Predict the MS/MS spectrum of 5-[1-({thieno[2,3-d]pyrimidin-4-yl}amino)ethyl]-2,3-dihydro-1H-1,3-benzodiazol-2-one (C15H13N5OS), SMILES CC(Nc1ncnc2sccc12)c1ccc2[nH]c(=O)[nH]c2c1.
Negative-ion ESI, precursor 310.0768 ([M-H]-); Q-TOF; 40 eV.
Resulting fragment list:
| m/z | rel. int. | ion |
|---|---|---|
| 150.0125 | 100 | C6H4N3S- |
| 159.0558 | 41 | C9H7N2O- |
| 123.0017 | 7 |  |
| 158.0485 | 5 |  |
| 95.9916 | 2 |  |
CCS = 181.6
